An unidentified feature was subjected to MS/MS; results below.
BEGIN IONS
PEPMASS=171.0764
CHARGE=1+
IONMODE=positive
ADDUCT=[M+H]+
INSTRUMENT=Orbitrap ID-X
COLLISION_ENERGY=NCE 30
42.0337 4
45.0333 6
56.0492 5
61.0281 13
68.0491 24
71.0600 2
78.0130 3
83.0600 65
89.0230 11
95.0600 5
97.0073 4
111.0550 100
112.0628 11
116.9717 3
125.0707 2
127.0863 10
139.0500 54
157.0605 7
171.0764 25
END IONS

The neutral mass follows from [M+H]+ as 171.0764 - 1.0073 = 170.0691 Da.
Got 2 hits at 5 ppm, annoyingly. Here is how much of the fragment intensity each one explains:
C7H10N2O3 -0.1 ppm, 97%
C5H12F2N2S +1.2 ppm, 6%
C7H10N2O3 accounts for m/z 111.0550 as C5H7N2O+, something the runner-up C5H12F2N2S cannot do.
Consensus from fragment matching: C7H10N2O3 (-0.1 ppm error, RDBE 4).
Product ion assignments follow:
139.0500 C6H7N2O2+, loss of methanol (CH4O)
127.0863 C6H11N2O+, loss of carbon dioxide (CO2)
112.0628 C5H8N2O+, loss of C2H3O2
111.0550 C5H7N2O+, loss of C2H4O2
89.0230 C3H5O3+, loss of C4H6N2
83.0600 C4H7N2+, loss of C3H4O3
61.0281 C2H5O2+, loss of C5H6N2O
Annotated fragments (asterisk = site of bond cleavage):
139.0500 *C(C(=O)O)c1cnn(C)c1
127.0863 *C(OC)c1cnn(C)c1
89.0230 *C(OC)C(=O)O
83.0600 *c1cnn(C)c1
The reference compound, COC(C(=O)O)c1cnn(C)c1, has the formula C7H10N2O3.
